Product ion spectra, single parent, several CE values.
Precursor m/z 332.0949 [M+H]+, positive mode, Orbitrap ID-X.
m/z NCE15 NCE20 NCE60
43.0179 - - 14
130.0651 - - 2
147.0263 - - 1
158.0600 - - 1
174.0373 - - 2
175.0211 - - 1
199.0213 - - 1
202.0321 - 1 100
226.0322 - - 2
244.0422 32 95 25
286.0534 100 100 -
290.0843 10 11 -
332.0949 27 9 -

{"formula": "C17H17NO4S", "smiles": "O=C(C)c1sc(NC(C)=O)c(C(=O)OCC)c1-c1ccccc1"}
